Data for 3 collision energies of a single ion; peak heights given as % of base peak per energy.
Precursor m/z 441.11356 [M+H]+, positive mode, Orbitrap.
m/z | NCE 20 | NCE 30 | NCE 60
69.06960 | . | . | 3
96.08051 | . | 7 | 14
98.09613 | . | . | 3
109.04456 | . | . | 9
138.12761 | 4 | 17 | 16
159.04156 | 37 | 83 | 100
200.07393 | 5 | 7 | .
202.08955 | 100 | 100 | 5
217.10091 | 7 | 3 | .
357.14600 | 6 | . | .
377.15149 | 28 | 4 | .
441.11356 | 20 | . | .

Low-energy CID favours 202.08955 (C9H16NO2S+), whereas high-energy CID favours 159.04156 (C8H6F3+).
{"fragments": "202.08955 C9H16NO2S+; 159.04156 C8H6F3+; 96.08051 C6H10N+", "formula": "C17H23F3N2O4S2", "smiles": "c1cc(CS(=O)(=O)NCC2CCN(S(=O)(=O)C3CC3)CC2)ccc1C(F)(F)F"}
